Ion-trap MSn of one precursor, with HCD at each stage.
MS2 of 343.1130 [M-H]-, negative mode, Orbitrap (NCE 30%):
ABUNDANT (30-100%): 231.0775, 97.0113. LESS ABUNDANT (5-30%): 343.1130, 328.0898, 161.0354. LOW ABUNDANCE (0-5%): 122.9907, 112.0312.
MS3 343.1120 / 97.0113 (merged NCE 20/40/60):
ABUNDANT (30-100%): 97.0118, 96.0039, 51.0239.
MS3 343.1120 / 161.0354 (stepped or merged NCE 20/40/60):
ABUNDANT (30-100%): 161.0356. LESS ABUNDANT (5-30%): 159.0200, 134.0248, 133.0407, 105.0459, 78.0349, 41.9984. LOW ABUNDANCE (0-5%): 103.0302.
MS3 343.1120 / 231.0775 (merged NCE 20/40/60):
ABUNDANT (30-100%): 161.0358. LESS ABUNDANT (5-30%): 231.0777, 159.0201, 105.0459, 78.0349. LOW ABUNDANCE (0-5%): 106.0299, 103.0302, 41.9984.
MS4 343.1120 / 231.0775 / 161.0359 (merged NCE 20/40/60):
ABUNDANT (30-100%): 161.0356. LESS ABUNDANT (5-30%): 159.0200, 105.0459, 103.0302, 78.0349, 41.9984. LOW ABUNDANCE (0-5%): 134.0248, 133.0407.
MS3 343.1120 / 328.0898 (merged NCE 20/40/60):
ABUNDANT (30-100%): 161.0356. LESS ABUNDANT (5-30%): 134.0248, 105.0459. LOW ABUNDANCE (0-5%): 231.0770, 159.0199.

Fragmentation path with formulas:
C18H19N2O3S-, minus C13H14N2O3 gives C5H5S-
C18H19N2O3S-, minus C10H14OS gives C8H5N2O2-
C18H19N2O3S-, minus C6H8S gives C12H11N2O3-, minus C4H6O gives C8H5N2O2-
C18H19N2O3S-, minus CH3 gives C17H16N2O3S-
Which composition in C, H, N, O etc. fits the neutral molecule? C18H20N2O3S
Report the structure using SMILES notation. c1ccc(CC(=O)Nc2ccc3c(c2)N(C)C(=O)C(C)(C)CO3)s1
